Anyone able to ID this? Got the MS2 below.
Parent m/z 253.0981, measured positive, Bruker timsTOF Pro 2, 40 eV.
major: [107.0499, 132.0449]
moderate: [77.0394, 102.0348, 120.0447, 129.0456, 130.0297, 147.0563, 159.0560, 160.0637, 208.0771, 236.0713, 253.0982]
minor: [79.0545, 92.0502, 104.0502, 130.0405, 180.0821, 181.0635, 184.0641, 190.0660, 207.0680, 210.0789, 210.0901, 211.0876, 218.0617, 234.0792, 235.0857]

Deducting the [M+H]+ adduct from the precursor gives 253.0981 - 1.0073 = 252.0908 Da.
Only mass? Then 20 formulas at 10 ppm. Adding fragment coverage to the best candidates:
C12H13FN2O3 -0.8 ppm, 96%
C6H14FN6O2P +3.3 ppm, 98%
C15H12N2O2 +3.8 ppm, 98%
C8H9FN8O +9.9 ppm, 99%
Tied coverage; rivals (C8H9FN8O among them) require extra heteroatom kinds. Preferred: C15H12N2O2, +3.8 ppm, RDBE 11.
Interpretation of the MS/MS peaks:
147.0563 C8H7N2O+, loss of C7H6O
130.0297 C8H4NO+, loss of C7H9NO
129.0456 C8H5N2+, loss of C7H8O2
107.0499 C7H7O+, loss of C8H6N2O; hydroxybenzyl
77.0394 C6H5+, loss of C9H8N2O2; phenyl
The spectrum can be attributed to 2-(4-hydroxybenzyl)quinazolin-4(3H)-one, C15H12N2O2, O=c1[nH]c(Cc2ccc(O)cc2)nc2ccccc12.
What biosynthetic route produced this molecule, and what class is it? Alkaloids; Anthranilic acid alkaloids
Taxa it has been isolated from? Isaria farinosa
